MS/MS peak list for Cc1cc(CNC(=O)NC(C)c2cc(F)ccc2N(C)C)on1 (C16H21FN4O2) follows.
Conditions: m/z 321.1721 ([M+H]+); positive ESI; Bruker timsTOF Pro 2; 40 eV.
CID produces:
125.0651 3 [C7H8FN+]
136.0566 44 [C8H7FN+]
140.0878 4 [C8H11FN+]
150.0722 4 [C9H9FN+]
151.0800 68 [C9H10FN+]
166.1036 100 [C10H13FN+]
CCS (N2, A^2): 172.6
